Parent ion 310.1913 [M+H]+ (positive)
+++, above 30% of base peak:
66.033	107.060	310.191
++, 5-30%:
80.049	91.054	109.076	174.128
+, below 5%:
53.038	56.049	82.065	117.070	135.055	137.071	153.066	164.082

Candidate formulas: C19H23N3O (-0.3 ppm), C11H27N5O3S (+1.8 ppm), C14H23F4N3 (+3.9 ppm), C16H24FN3O2 (-4.0 ppm), C12H20FN9 (+4.7 ppm); 7 CHNOPSFCl formulas within 5 ppm. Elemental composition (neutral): C19H23N3O. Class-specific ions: 91.054 = benzyl/tropylium. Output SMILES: Cc1ncnc(C(=O)N2CCC(Cc3ccccc3)CC2)c1C. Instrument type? Orbitrap ID-X. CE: stepped or merged NCE 20/45/60.
